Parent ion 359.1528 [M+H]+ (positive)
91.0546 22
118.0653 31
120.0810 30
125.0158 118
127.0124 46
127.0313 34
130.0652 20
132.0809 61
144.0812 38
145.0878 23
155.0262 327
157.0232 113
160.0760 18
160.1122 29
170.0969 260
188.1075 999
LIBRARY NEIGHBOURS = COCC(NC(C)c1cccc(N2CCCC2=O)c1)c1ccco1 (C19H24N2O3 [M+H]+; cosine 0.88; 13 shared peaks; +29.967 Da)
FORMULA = C20H23ClN2O2
FRAGMENTS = 188.1075 C12H14NO+; 170.0969 C12H12N+; 155.0262 C8H8ClO+; 144.0812 C10H10N+; 132.0809 C9H10N+; 127.0313 C7H8Cl+; 125.0158 C7H6Cl+; 118.0653 C8H8N+
NAME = 1-[3-(1-{[(2-chloro-6-methoxyphenyl)methyl]amino}ethyl)phenyl]pyrrolidin-2-one
SMILES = COc1cccc(Cl)c1CNC(C)c1cccc(N2CCCC2=O)c1
INSTRUMENT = Bruker timsTOF Pro 2
COLLISION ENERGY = 40 eV
CCS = 184.5
